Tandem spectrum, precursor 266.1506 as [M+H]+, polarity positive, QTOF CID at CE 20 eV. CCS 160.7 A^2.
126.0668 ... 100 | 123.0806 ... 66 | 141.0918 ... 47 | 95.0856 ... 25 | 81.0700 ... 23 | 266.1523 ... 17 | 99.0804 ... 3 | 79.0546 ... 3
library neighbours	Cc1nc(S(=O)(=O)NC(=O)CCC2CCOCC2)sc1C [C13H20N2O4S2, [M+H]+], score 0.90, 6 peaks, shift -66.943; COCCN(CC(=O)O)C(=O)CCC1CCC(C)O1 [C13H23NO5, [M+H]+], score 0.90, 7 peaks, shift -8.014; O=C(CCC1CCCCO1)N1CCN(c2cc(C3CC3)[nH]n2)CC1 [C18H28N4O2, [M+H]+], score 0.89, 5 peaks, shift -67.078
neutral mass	265.1426
candidate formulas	C13H19N3O3 (+2.6 ppm), C12H24ClNO3 (-4.3 ppm), C8H20ClN7O (+5.8 ppm), C7H20N7O2P (+6.5 ppm), C13H19F4N (-7.7 ppm); 10 CHNOPSFCl formulas within 10 ppm
formula	C13H19N3O3
precursor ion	C13H20N3O3+
fragments	141.0918 C8H13O2+, 126.0668 C5H8N3O+, 123.0806 C8H11O+, 95.0856 C7H11+, 81.0700 C6H9+
groups	amide; pyrimidine
smiles	Cc1cc(NC(=O)CCC2CCC(C)O2)nc(=O)[nH]1
name	N-(6-methyl-2-oxo-1,2-dihydropyrimidin-4-yl)-3-(5-methyloxolan-2-yl)propanamide
